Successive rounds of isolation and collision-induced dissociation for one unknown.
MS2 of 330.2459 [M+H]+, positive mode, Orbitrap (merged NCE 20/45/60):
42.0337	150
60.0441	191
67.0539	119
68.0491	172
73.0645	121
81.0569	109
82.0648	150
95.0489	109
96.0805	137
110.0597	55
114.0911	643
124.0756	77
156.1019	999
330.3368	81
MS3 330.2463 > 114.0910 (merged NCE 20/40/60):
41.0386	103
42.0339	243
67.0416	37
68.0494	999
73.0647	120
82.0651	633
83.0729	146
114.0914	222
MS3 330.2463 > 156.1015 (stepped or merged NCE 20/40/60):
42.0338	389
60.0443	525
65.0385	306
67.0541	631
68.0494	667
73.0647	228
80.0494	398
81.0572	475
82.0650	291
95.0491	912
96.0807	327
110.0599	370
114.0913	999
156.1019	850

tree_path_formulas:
C17H36NO3Si+ -(C11H24O2Si)-> C6H12NO+
C17H36NO3Si+ -(C9H22OSi)-> C8H14NO2+
FORMULA: C17H35NO3Si
SMILES: CC=CC(CC(=O)N(C)OC)O[Si](C(C)C)(C(C)C)C(C)C
